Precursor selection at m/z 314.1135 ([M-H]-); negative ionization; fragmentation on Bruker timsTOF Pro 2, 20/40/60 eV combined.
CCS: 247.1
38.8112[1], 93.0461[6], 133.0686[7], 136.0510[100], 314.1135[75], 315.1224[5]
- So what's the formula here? C16H17N3O4
- 2D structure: COc1ccc(C(CC(=O)O)NC(=O)c2cnc(C)cn2)cc1
- State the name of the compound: 3-(4-methoxyphenyl)-3-[(5-methylpyrazin-2-yl)formamido]propanoic acid
